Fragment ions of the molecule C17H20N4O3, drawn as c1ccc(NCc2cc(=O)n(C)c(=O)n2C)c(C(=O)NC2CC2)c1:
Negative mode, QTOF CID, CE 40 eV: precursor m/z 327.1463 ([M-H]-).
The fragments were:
139.0509:100 [C6H7N2O2-] 145.0397:31 [C8H5N2O-] 131.0376:14 82.0296:12 [C4H4NO-] 198.0420:9 198.0483:5 96.0460:3
CCS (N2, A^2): 177.4
